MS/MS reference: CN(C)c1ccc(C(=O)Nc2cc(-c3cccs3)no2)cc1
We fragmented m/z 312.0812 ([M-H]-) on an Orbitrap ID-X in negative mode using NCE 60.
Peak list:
41.9980: 10
82.9954: 4
102.0342: 100
131.0606: 44
145.0400: 4
146.0237: 5
164.0043: 7
188.0580: 7
203.0814: 3
252.0591: 6
